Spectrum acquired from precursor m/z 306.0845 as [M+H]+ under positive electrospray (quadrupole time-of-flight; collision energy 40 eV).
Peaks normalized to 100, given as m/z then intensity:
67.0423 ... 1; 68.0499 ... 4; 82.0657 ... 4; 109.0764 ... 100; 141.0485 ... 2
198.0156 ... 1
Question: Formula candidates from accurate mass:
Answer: C13H15N5S2 (+1.1 ppm), C10H16FN5OS2 (-2.6 ppm), C13H12FN5OS (+8.4 ppm); 56 CHNOPSFCl formulas within 10 ppm
Question: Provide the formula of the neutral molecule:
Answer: C13H15N5S2
Question: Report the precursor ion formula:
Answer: C13H16N5S2+
Question: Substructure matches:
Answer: thioether; thiophene; imidazole
Question: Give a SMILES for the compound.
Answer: Cn1cncc1CCSc1nnc(-c2cccs2)n1C
